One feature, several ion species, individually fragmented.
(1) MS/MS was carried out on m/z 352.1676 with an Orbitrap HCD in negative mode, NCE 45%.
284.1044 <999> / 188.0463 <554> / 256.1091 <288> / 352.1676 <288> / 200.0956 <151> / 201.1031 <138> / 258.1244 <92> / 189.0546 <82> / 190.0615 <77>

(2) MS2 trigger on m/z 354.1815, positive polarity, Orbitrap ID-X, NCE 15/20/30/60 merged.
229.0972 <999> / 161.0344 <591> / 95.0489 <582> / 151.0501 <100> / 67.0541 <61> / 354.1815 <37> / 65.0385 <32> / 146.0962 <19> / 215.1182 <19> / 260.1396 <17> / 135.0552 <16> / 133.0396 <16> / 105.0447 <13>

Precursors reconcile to 353.1749 from 352.1676 as [M-H]-, 353.1742 from 354.1815 as [M+H]+.
1. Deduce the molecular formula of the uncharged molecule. C20H23N3O3
2. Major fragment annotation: from the [M+H]+ precursor, 229.0972 C13H13N2O2+, 161.0344 C8H5N2O2+, 95.0489 C6H7O+, 67.0541 C5H7+, 65.0385 C5H5+
3. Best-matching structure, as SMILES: Cc1ccoc1CN(C)C(=O)c1ccc2c(c1)[nH]c(=O)n2C1CCCC1
